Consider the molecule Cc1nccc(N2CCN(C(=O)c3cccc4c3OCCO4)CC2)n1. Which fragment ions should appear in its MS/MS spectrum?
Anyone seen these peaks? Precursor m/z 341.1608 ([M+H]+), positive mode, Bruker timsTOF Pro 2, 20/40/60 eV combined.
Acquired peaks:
m/e	Intensity
341.1626	1000
163.0396	726
232.0975	211
107.0133	121
285.1354	102
176.0713	87
177.1139	53
136.0874	42
107.0499	40
77.0393	27
148.0765	26
135.0446	25
79.0550	21
122.0704	20
